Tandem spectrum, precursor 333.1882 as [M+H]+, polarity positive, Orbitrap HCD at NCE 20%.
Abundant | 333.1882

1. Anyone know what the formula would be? C18H22F2N4
